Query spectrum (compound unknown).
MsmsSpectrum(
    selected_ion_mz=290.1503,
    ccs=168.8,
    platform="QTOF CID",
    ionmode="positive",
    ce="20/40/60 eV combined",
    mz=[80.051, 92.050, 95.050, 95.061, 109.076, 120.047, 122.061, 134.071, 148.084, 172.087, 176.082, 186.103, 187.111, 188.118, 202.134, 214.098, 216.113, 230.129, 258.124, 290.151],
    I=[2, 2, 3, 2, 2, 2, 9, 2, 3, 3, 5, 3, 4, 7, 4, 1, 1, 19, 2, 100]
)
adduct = [M+H]+
neutral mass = 289.1426
precursor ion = C15H20N3O3+
formula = C15H19N3O3
rdbe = 8
smiles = COC(=O)C1CCc2nnc(-c3cc(C)oc3C)n2CC1
